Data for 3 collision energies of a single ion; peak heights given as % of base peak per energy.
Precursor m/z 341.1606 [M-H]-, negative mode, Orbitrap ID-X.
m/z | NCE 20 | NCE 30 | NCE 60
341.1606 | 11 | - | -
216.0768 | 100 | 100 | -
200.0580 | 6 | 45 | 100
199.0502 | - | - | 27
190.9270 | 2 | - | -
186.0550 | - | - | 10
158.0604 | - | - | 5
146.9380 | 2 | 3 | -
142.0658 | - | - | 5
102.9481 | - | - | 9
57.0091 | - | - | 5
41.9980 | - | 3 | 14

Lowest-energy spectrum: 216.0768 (C11H10N3O2-) on top. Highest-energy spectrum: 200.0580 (C11H8N2O2-) on top.
- Peak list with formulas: 216.0768 C11H10N3O2-; 200.0580 C11H8N2O2-; 199.0502 C11H7N2O2-; 186.0550 C11H8NO2-; 41.9980 CNO-
- Anyone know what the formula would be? C18H22N4O3
- Proper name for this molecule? N-cyclohexyl-2-[(5-methyl-3-phenylisoxazol-4-yl)carbonyl]hydrazinecarboxamide
- SMILES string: Cc1onc(-c2ccccc2)c1C(=O)NNC(=O)NC1CCCCC1
